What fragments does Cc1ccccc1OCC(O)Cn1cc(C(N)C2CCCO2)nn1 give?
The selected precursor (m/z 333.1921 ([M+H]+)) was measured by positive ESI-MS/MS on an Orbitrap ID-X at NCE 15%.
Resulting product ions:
|m/z|INTENSITY|annotation|
|---:|---:|---:|
|71.0491|6|C4H7O+|
|147.0806|2|C10H11O+|
|218.1179|9||
|316.1658|100|C17H22N3O3+|
|333.1922|5|C17H25N4O3+|
